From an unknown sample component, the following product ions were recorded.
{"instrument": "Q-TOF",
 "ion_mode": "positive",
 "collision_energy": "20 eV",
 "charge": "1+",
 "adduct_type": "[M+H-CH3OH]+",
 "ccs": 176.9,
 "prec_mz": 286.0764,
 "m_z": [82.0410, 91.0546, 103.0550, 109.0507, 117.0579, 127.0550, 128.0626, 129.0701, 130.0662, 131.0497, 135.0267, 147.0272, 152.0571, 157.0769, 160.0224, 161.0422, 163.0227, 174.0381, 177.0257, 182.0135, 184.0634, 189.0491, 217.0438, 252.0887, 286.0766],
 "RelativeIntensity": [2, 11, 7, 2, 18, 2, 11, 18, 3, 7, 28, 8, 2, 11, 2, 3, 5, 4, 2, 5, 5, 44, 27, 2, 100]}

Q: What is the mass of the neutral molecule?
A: 317.0946
Q: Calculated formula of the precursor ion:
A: C13H12N5OS+
Q: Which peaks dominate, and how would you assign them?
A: 217.0438 C11H9N2OS+; 189.0491 C10H9N2S+; 182.0135 C5H4N5OS+; 147.0272 C9H7S+; 135.0267 C8H7S+; 103.0550 C8H7+; 91.0546 C7H7+
Q: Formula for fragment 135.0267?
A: C8H7S+
Q: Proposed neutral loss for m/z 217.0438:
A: C2H3N3
Q: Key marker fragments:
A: 91.0546 = benzyl/tropylium
Q: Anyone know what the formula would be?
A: C14H15N5O2S
Q: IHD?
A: 10
Q: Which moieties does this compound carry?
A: methoxy; thioether; benzene ring
Q: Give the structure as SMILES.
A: COC(CSc1nnc(Cn2cncn2)o1)c1ccccc1
